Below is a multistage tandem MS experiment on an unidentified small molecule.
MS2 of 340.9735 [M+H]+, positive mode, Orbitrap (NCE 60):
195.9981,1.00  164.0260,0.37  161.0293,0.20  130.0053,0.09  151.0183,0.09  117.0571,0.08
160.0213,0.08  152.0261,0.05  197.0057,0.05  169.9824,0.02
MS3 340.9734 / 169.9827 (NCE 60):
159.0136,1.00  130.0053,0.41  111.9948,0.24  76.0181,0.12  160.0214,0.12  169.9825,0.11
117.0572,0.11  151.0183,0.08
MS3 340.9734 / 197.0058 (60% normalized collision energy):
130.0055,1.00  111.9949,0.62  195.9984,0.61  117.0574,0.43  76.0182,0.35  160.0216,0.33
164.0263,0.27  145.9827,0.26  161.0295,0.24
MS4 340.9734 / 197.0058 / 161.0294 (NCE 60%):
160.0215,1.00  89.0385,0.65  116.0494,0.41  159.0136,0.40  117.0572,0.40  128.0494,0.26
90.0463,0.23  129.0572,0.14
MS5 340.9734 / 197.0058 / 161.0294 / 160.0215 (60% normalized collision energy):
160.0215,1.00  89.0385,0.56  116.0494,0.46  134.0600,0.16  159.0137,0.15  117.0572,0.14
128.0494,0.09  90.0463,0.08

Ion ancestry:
C14H11Cl2N2S2+, minus C5H3ClNS gives C9H8ClNS+, minus ClH gives C9H7NS+, minus H gives C9H6NS+
- Which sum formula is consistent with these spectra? C14H10Cl2N2S2
- What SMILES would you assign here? Clc1ccc(SCC#CCSc2ccc(Cl)cn2)nc1
- Library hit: 5-chloro-2-({4-[(5-chloro-2-pyridinyl)sulfanyl]-2-butynyl}sulfanyl)pyridine
